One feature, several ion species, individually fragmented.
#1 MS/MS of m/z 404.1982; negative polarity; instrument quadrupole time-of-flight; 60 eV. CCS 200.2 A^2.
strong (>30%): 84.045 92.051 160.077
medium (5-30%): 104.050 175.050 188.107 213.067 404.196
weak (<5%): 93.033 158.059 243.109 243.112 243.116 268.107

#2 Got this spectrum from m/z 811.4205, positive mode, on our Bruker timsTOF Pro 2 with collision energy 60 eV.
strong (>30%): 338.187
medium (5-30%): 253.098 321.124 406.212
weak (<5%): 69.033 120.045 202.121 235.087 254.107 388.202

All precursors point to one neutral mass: 405.2055 from 404.1982 as [M-H]-, 405.2066 from 811.4205 as [2M+H]+.
FORMULA	C24H27N3O3
FRAGMENTS	from the [2M+H]+ precursor, 406.212 C24H28N3O3+, 388.202 C24H26N3O2+, 338.187 C20H24N3O2+, 321.124 C19H17N2O3+, 253.098 C15H13N2O2+
SMILES	O=C(NCc1cccc(C(=O)N2CCCCC2)c1)c1cccc(NC(=O)C2CC2)c1
